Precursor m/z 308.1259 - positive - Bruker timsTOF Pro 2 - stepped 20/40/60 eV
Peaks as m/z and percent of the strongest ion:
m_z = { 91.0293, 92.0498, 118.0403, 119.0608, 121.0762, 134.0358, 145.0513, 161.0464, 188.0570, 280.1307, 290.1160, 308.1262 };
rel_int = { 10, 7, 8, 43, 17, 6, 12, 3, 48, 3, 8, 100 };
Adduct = [M+H]+
Neutral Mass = 307.1182
Formula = C15H13N7O
Fragments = 290.1160 C15H12N7+, 188.0570 C8H6N5O+, 145.0513 C7H5N4+, 134.0358 C6H4N3O+, 121.0762 C7H9N2+, 119.0608 C7H7N2+, 118.0403 C6H4N3+, 91.0293 C5H3N2+
Neutral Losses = H2O (water) to 290.1160
Groups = amide; pyridine; pyrimidine
Smiles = O=C(Nc1ccc(-n2cncn2)cn1)c1ccnc(C2CC2)n1
